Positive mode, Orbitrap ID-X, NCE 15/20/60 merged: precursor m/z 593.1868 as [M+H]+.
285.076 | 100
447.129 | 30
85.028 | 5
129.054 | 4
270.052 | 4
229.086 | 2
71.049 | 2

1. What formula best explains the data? C28H32O14
2. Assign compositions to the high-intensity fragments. 447.129 C22H23O10+; 285.076 C16H13O5+; 270.052 C15H10O5+; 129.054 C6H9O3+; 85.028 C4H5O2+
3. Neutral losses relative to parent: C6H10O4 (an anhydro-deoxyhexose) to 447.129
4. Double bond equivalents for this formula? 13
5. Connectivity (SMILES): COc1ccc(-c2coc3cc(OC4OC(COC5OC(C)C(O)C(O)C5O)C(O)C(O)C4O)cc(O)c3c2=O)cc1
